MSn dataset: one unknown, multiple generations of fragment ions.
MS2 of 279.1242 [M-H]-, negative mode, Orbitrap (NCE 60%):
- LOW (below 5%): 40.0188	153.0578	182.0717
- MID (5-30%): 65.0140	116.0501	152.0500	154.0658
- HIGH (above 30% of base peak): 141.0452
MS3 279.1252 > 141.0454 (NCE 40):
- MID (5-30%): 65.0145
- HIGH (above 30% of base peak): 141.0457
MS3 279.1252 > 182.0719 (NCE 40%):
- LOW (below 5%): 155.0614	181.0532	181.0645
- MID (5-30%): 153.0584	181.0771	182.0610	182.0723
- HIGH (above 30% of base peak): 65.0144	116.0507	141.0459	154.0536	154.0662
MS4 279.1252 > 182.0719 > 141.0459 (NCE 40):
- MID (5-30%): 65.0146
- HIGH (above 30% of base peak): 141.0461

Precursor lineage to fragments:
C16H15N4O- -(C5H7NO)-> C11H8N3- -(C2H3N)-> C9H5N2-
- Which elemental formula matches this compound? C16H16N4O
- Suggested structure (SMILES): c1(-c2cc(C(=O)NCC3CC3)[nH]n2)c[nH]c2ccccc12
